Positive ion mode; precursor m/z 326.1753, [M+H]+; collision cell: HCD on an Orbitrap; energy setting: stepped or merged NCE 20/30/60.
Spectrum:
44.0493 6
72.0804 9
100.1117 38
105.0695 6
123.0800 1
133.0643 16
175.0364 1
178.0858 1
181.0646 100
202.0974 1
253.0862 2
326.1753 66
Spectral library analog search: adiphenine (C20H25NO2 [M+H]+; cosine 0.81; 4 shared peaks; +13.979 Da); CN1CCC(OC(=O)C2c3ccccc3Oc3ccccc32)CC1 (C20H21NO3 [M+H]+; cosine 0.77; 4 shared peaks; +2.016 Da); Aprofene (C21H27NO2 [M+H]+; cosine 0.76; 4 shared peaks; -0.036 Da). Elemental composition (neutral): C20H23NO3. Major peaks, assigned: 181.0646 C13H9O+; 133.0643 C9H9O+; 105.0695 C8H9+; 100.1117 C6H14N+; 72.0804 C4H10N+; 44.0493 C2H6N+. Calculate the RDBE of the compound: 10. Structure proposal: CCN(CC)CCOC(=O)C1c2ccccc2Oc2ccccc21.
